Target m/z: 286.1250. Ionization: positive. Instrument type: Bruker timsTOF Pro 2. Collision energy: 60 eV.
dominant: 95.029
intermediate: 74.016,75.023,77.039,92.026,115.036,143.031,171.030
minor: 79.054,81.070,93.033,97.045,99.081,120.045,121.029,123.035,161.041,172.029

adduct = [M+H]+
neutral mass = 285.1176
precursor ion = C14H18F2NO3+
diagnostic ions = 77.039 = phenyl
formula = C14H17F2NO3
rdbe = 6
groups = amide, benzene ring
smiles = CC1OCCC1(C)NC(=O)c1cccc(OC(F)F)c1
